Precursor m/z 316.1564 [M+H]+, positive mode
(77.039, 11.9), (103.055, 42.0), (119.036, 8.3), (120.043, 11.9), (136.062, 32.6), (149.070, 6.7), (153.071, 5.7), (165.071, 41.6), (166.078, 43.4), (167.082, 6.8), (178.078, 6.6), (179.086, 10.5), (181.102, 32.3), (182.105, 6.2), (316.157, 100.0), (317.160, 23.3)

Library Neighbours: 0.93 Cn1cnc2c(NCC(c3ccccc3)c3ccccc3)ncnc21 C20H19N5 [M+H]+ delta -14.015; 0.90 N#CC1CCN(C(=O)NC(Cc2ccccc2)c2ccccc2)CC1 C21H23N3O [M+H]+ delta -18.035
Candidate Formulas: C19H17N5 (+2.3 ppm), C15H23ClFN3O (-7.1 ppm), C13H22ClN5O2 (+9.3 ppm); 33 CHNOPSFCl formulas within 10 ppm
Formula: C19H17N5
Fragments: 181.102 C14H13+, 179.086 C14H11+, 166.078 C13H10+, 165.071 C13H9+, 136.062 C5H6N5+, 120.043 C5H4N4+, 103.055 C8H7+, 77.039 C6H5+
Groups: benzene ring, imidazole, pyrimidine
Smiles: c1ccc(C(CNc2ncnc3nc[nH]c23)c2ccccc2)cc1
Name: N-(2,2-diphenylethyl)-7H-purin-6-amine
Instrument: Bruker timsTOF Pro 2
Collision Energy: 20/40/60 eV combined
Ccs: 174.7
